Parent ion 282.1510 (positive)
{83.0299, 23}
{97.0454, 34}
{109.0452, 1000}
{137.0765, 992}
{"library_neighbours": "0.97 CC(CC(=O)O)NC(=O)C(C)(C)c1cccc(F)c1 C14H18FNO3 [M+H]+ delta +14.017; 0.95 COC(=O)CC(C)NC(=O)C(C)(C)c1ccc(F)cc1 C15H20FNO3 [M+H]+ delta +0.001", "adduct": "[M+H]+", "formula": "C15H20FNO3", "name": "ethyl 3-[2-(3-fluorophenyl)-2-methylpropanamido]propanoate", "smiles": "C(=O)(CCNC(=O)C(C)(C)c1cccc(F)c1)OCC", "instrument": "Bruker timsTOF Pro 2", "collision_energy": "40 eV", "ccs": "165.8"}
